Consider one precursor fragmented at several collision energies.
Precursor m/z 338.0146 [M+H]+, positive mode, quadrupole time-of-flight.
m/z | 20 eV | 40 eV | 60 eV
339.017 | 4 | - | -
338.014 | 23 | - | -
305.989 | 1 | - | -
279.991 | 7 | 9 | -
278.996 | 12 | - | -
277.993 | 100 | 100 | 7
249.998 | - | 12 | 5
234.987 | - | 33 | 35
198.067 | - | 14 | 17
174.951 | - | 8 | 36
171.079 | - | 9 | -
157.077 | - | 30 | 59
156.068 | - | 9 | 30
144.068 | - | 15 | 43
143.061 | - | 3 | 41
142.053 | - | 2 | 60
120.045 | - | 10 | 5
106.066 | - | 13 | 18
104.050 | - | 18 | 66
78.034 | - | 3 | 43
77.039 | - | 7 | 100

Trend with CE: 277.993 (C11H9BrN3O+) dominant early, 77.039 (C6H5+) dominant late.
{"fragments": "277.993 C11H9BrN3O+; 249.998 C10H9BrN3+; 198.067 C11H8N3O+; 174.951 C4H4BrN2O+; 144.068 C9H8N2+; 143.061 C9H7N2+; 142.053 C9H6N2+; 106.066 C7H8N+", "formula": "C13H12BrN3O3", "smiles": "c1nc(Oc2cccc(NCC(=O)OC)c2)ncc1Br", "name": "methyl 2-({3-[(5-bromopyrimidin-2-yl)oxy]phenyl}amino)acetate"}
